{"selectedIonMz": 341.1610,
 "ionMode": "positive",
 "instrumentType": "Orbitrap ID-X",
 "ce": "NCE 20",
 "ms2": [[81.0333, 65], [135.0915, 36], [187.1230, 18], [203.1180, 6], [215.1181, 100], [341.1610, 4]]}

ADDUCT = [M+H]+
FORMULA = C18H20N4O3
SMILES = Cc1cc(C(=O)N(Cc2cc(C3CC3)n(C)n2)Cc2ccco2)no1
